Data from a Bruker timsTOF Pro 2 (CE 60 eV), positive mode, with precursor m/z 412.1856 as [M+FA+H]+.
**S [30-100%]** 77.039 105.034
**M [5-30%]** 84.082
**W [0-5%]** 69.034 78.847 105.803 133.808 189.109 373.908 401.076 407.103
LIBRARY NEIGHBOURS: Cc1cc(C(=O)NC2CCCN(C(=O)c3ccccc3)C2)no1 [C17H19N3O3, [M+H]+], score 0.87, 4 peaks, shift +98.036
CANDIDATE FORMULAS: C16H24ClN7O (-0.7 ppm), C11H21F2N9O3 (-1.9 ppm), C21H23N3O3 (-3.0 ppm), C11H21F6N7 (-9.4 ppm), C12H28N7O2PS (-9.4 ppm); 56 CHNOPSFCl formulas within 10 ppm
FORMULA: C21H23N3O3
DIAGNOSTIC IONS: 77.039 = phenyl
GROUPS: amide, phenol, benzene ring, pyridine, pyrrolidine
SMILES: O=C(NC1CCCc2c(O)cccc21)c1cccc(C(=O)N2CCCC2)n1
